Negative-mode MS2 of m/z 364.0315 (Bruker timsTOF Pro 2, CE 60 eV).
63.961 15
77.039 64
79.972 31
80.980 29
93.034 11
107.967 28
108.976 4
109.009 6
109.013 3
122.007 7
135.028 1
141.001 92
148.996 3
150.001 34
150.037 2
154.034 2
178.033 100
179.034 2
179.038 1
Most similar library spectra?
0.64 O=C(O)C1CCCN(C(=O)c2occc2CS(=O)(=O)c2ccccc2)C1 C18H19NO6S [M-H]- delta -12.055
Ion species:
[M-H]-
Composition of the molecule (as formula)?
C16H15NO5S2
Which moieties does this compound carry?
carboxylic acid; amide; sulfone; benzene ring; pyrrolidine; thiophene
Structure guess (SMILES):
O=C(O)C1CCCN1C(=O)c1ccc(S(=O)(=O)c2ccccc2)s1
